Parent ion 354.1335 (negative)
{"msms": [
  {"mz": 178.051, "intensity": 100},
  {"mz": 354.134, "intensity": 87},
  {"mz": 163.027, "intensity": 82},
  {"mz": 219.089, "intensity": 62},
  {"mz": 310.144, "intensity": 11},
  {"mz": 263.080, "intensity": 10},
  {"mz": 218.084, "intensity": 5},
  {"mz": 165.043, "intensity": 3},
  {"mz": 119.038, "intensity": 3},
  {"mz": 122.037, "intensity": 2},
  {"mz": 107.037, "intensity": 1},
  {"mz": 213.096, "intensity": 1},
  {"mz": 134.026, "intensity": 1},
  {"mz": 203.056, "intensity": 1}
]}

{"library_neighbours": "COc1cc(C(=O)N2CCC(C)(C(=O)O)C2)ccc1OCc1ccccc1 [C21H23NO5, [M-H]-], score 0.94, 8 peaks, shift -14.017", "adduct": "[M-H]-", "neutral_mass": "355.1420", "candidate_formulas": "C20H21NO5 (-3.4 ppm), C21H25NS2 (-5.8 ppm), C14H27Cl2N3O3 (-6.1 ppm), C11H17F4N7O2 (+7.9 ppm), C18H26FNOS2 (-9.0 ppm); 64 CHNOPSFCl formulas within 10 ppm", "formula": "C20H21NO5", "fragments": "310.144 C19H20NO3-; 263.080 C13H13NO5-; 219.089 C12H13NO3-; 178.051 C9H8NO3-; 163.027 C8H5NO3-", "smiles": "COc1cc(C(=O)N2CCC(C(=O)O)C2)ccc1OCc1ccccc1", "name": "1-[4-(benzyloxy)-3-methoxybenzoyl]pyrrolidine-3-carboxylic acid", "instrument": "Bruker timsTOF Pro 2", "collision_energy": "stepped 20/40/60 eV", "ccs": "197.3"}
